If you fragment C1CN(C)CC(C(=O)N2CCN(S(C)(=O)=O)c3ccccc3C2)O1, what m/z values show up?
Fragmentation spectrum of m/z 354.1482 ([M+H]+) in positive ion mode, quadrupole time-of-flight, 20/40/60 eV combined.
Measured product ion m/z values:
70.0656 ... 10 <C4H8N+> | 72.0812 ... 4 <C4H10N+> | 100.0766 ... 48 <C5H10NO+> | 118.0657 ... 3 <C8H8N+> | 128.0715 ... 8 <C6H10NO2+> | 131.0738 ... 4 <C9H9N+> | 147.0927 ... 12 <C9H11N2+> | 354.1488 ... 100 <C16H24N3O4S+>
Ion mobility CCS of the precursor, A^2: 174.8
